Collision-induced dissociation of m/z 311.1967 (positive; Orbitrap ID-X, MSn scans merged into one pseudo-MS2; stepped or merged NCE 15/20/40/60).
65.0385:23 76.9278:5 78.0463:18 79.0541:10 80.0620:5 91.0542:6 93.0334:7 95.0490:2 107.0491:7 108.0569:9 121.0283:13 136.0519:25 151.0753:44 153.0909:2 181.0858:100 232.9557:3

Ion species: [M+H]+. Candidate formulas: C16H26N2O4 (+0.5 ppm), C16H32ClFS (-1.0 ppm), C13H27FN2O5 (-3.1 ppm), C19H25F3 (-4.6 ppm); 11 CHNOPSFCl formulas within 5 ppm. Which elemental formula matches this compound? C16H26N2O4. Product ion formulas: 181.0858 C10H13O3+; 151.0753 C9H11O2+; 136.0519 C8H8O2+; 121.0283 C7H5O2+; 108.0569 C7H8O+; 79.0541 C6H7+; 78.0463 C6H6+; 65.0385 C5H5+. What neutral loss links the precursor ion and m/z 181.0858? C6H14N2O. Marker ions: 107.0491 = hydroxybenzyl, 91.0542 = benzyl/tropylium. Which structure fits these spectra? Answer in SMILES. COc1cc(OC)c(OC)cc1CNCCN1CCOCC1.
